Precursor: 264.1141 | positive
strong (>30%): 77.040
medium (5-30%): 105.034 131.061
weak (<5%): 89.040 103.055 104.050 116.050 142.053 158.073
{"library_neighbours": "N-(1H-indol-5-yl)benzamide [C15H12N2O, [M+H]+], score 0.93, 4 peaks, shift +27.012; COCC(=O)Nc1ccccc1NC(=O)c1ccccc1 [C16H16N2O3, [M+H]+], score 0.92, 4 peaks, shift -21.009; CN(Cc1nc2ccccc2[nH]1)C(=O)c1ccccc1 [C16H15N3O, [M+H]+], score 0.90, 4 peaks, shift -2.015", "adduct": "[M+H]+", "neutral_mass": "263.1059", "candidate_formulas": "C15H18ClNO (-3.3 ppm), C16H13N3O (+3.7 ppm), C13H17N3OS (-9.2 ppm); 17 CHNOPSFCl formulas within 10 ppm", "formula": "C16H13N3O", "diagnostic_ions": "105.034 = benzoyl; 77.040 = phenyl", "groups": "amide; benzene ring; pyrazole", "smiles": "c1(-c2ccc(NC(=O)c3ccccc3)cc2)cc[nH]n1", "instrument": "Bruker timsTOF Pro 2", "collision_energy": "60 eV"}
